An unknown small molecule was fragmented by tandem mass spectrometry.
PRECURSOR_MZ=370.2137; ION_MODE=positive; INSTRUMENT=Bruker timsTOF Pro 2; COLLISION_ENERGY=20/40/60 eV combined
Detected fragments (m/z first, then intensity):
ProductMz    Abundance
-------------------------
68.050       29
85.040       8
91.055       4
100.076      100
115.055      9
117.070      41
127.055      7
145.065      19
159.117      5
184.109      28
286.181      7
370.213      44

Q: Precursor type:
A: [M+H]+
Q: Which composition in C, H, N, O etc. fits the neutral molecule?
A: C21H27N3O3
Q: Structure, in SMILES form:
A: COC1CC(c2nnc(C)o2)N(C(=O)CC=Cc2ccc(C(C)C)cc2)C1
